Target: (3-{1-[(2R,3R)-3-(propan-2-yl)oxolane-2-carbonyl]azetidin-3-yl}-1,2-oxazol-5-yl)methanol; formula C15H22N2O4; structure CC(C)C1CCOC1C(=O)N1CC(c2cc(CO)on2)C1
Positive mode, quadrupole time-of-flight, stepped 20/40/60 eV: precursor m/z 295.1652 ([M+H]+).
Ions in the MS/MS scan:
intense (above 30% of base peak): m/z 83.086	113.097	155.082	295.165
moderate (5-30%): m/z 69.071	95.086	267.172
faint (below 5%): m/z 67.054	126.056
